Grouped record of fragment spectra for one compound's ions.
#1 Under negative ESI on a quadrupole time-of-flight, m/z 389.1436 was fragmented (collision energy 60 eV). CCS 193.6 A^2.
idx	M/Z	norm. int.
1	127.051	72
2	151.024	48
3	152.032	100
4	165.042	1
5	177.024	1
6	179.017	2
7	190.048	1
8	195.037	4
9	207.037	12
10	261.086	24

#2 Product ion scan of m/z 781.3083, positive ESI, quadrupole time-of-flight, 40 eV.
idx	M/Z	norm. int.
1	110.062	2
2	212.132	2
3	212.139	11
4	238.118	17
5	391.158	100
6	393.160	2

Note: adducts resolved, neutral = 390.1509 from 389.1436 as [M-H]-; 390.1505 from 781.3083 as [2M+H]+.
FORMULA: C19H20F2N4O3
FRAGMENTS: from the [M-H]- precursor, 261.086 C14H11F2N2O-; 207.037 C10H5F2N2O-; 195.037 C9H5F2N2O-; 152.032 C8H4F2N-; 127.051 C5H7N2O2-
SMILES: O=C(c1cc2c(F)c(F)ccc2[nH]1)N1CCC(N2C(=O)OC3CNCC32)CC1
